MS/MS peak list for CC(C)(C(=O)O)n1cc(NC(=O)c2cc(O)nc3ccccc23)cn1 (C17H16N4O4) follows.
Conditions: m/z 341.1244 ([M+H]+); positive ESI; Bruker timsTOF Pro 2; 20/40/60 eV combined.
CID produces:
82.040; 0.03 <C3H4N3+>
89.039; 0.05
110.035; 0.03 <C4H4N3O+>
116.050; 0.78 <C8H6N+>
127.042; 0.03 <C9H5N+>
128.050; 0.08 <C9H6N+>
144.045; 0.39 <C9H6NO+>
145.052; 0.32
154.066; 0.02
155.061; 0.02 <C10H7N2+>
172.040; 0.48 <C10H6NO2+>
182.071; 0.02
227.093; 0.04 <C12H11N4O+>
237.077; 0.06 <C13H9N4O+>
255.088; 0.96 <C13H11N4O2+>
295.120; 0.80 <C16H15N4O2+>
341.125; 1.00 <C17H17N4O4+>
CCS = 173.1
